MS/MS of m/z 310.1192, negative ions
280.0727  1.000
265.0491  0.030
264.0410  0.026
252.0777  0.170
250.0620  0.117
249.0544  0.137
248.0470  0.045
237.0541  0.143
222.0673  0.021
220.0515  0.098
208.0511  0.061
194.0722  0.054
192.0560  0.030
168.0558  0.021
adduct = [M-H]-
formula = C17H17N3O3
fragments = 280.0727 C15H10N3O3-; 252.0777 C14H10N3O2-; 250.0620 C14H8N3O2-
smiles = COc1cc(Nc2ncnc3ccccc23)cc(OC)c1OC
name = 3,4,5-trimethoxy-N-[(4E)-quinazolin-4(1H)-ylidene]aniline
instrument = Orbitrap ID-X
collision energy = NCE 60
